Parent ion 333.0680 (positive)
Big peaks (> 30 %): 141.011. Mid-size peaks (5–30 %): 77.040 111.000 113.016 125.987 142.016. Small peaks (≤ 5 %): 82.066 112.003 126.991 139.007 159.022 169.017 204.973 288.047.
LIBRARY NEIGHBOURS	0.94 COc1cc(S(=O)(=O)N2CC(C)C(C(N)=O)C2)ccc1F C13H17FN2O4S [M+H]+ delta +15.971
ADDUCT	[M+H]+
NEUTRAL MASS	332.0598
CANDIDATE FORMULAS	C14H12F4N2OS (+0.2 ppm), C13H17ClN2O4S (+2.9 ppm), C7H9F5N8S (+4.9 ppm), C10H15ClF2N2O6 (+6.2 ppm), C13H18Cl2N4S (-6.6 ppm); 103 CHNOPSFCl formulas within 10 ppm
FORMULA	C13H17ClN2O4S
PRECURSOR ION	C13H18ClN2O4S+
FRAGMENTS	204.973 C7H6ClO3S+; 141.011 C7H6ClO+; 113.016 C6H6Cl+; 111.000 C6H4Cl+; 82.066 C5H8N+; 77.040 C6H5+
DIAGNOSTIC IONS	77.040 = phenyl
SMILES	COc1ccc(Cl)c(S(=O)(=O)N2CC(C)C(C(N)=O)C2)c1
INSTRUMENT	Bruker timsTOF Pro 2
COLLISION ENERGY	40 eV
CCS	167.4
